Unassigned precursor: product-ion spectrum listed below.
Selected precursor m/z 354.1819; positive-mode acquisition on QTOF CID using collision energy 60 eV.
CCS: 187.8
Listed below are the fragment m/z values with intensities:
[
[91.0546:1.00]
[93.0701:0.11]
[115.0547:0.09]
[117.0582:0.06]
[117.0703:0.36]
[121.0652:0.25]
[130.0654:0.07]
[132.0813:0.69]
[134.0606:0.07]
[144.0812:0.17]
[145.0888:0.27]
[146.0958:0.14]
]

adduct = [M+H]+
neutral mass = 353.1739
formula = C20H23N3O3
groups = amide; methoxy; tertiary amine; benzene ring
smiles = C(N)(=O)C1c2ccccc2CCN1CC(=O)NCc1ccccc1OC
